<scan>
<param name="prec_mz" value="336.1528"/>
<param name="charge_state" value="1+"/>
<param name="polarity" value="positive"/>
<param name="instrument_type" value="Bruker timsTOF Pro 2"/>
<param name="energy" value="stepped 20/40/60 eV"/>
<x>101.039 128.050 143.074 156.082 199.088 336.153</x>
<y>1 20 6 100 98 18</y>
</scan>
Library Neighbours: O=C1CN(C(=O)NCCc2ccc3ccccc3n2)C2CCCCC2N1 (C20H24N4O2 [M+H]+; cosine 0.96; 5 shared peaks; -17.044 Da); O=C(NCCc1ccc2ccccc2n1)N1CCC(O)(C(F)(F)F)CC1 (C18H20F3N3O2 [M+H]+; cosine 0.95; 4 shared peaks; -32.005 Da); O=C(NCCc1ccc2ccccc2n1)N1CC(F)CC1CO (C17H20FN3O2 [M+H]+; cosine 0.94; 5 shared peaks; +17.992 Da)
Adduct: [M+H]+
Neutral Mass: 335.1445
Candidate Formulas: C12H17N9O3 (+0.3 ppm), C16H24ClF2NO2 (-2.5 ppm), C17H19F2N3O2 (+3.0 ppm), C11H24ClF2N3O4 (+9.5 ppm); 43 CHNOPSFCl formulas within 10 ppm
Formula: C17H19F2N3O2
Smiles: O=C(NCCc1ccc2ccccc2n1)N1CC(F)(F)CC1CO
